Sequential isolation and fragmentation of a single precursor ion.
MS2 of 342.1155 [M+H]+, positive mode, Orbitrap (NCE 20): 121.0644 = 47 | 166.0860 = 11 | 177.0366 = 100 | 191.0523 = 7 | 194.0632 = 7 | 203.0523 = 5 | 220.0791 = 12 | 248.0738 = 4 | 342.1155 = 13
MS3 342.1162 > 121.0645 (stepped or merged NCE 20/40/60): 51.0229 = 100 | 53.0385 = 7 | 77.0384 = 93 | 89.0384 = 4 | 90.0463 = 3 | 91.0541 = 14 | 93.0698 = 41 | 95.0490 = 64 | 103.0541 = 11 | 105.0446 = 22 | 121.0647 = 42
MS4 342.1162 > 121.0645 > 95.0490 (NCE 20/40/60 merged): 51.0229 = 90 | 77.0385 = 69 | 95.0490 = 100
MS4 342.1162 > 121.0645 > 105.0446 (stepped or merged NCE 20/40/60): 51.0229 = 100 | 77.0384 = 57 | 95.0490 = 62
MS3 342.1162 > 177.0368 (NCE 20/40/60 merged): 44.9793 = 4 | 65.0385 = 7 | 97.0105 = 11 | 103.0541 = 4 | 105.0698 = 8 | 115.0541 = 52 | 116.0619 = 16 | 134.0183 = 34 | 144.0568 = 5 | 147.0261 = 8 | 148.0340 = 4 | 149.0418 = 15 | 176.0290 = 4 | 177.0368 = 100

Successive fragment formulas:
C19H20NO3S+ -(C11H11NO2S)-> C8H9O+ -(C2H2)-> C6H7O+
C19H20NO3S+ -(C9H11NO2)-> C10H9OS+
formula: C19H19NO3S
smiles: CC(Oc1ccccc1)C(=O)NCCc1ccc(-c2ccoc2)s1
